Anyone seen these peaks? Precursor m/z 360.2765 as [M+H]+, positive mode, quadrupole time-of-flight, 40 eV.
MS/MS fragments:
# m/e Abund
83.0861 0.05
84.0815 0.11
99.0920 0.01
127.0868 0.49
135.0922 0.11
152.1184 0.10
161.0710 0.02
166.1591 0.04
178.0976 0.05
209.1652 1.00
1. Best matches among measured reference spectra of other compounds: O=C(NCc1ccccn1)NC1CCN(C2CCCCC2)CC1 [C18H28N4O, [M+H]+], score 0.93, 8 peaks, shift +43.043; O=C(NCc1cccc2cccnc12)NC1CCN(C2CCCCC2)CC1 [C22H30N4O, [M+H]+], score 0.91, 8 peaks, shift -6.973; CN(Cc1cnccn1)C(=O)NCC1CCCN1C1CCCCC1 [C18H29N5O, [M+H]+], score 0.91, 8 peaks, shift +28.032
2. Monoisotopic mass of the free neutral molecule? 359.2685
3. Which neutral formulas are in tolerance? C17H34FN5O2 (-1.2 ppm), C20H33N5O (+2.0 ppm), C19H38ClN3O (-3.1 ppm), C19H37NO5 (+5.7 ppm), C17H37N5OS (-7.4 ppm); 9 CHNOPSFCl formulas within 10 ppm
4. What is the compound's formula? C20H33N5O
5. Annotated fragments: 209.1652 C12H21N2O+; 152.1184 C8H14N3+; 135.0922 C8H11N2+; 127.0868 C6H11N2O+; 84.0815 C5H10N+
6. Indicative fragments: 84.0815 = tetrahydropyridinium (piperidine type)
7. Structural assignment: O=C(NCC1CCCN1C1CCCCC1)N1CCCCC1c1cc[nH]n1
